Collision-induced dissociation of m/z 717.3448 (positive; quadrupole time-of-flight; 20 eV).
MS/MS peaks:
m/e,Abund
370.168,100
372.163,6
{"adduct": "[2M+Na]+", "formula": "C17H25N5OS", "fragments": "370.168 C17H25N5NaOS+", "rdbe": "8"}
